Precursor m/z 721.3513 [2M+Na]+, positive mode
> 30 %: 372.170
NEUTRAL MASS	349.1802
FORMULA	C18H24FN3O3
INSTRUMENT	Bruker timsTOF Pro 2
COLLISION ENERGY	stepped 20/40/60 eV
CCS	246.9
